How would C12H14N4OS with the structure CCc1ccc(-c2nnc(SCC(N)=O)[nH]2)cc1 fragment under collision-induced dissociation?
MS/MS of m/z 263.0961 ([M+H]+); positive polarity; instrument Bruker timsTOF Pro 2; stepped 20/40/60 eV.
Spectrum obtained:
263.0963 | 13; 246.0699 | 41; 218.0751 | 100; 190.0439 | 3; 159.0897 | 4; 146.0715 | 3; 132.0813 | 66; 131.0709 | 14; 117.0577 | 23; 116.0498 | 15
105.0701 | 2; 90.0469 | 4; 89.0389 | 2; 87.0011 | 5; 84.9856 | 2
